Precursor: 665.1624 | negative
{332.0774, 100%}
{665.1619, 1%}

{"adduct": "[2M-H]-", "formula": "C14H17F2NO4S", "fragments": "332.0774 C14H16F2NO4S-", "instrument": "Bruker timsTOF Pro 2", "collision_energy": "20 eV", "ccs": "242.3"}
